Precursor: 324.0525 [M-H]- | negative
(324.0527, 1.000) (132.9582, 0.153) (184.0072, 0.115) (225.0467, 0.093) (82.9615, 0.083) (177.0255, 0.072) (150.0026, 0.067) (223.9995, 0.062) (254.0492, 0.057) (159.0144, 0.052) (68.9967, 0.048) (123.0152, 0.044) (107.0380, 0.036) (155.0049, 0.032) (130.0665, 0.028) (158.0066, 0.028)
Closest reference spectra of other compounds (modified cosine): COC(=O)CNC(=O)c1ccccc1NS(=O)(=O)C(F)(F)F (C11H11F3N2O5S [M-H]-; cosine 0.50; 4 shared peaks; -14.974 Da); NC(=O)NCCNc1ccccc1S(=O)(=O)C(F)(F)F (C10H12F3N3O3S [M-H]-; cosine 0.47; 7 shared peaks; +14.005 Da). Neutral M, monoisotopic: 325.0596. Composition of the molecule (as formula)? C12H14F3NO4S. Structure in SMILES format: O=S(=O)(c1ccccc1NCC1(CO)COC1)C(F)(F)F. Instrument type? Bruker timsTOF Pro 2. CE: stepped 20/40/60 eV. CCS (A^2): 159.9.
